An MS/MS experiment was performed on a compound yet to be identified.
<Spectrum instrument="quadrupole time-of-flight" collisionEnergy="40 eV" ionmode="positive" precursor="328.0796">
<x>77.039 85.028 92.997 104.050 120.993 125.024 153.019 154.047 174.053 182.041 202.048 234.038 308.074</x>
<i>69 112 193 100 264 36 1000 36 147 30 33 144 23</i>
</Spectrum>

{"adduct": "[M+H]+", "formula": "C15H12F3NO4", "smiles": "COC(=O)c1coc(C(=O)N(CC(F)(F)F)c2ccccc2)c1", "name": "methyl 5-[phenyl(2,2,2-trifluoroethyl)carbamoyl]furan-3-carboxylate"}
